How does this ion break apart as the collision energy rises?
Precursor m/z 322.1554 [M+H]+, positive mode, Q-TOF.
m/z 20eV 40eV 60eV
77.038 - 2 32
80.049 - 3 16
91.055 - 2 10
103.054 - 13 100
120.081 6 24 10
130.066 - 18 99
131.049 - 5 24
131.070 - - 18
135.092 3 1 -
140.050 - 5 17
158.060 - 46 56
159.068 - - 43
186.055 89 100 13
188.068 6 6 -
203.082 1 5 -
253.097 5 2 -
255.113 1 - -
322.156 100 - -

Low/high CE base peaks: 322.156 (C19H20N3O2+) / 103.054 (C8H7+).
What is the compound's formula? C19H19N3O2. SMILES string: Cc1nc(-c2ccco2)ccc1C(=O)N1CCCC1c1ccc[nH]1.
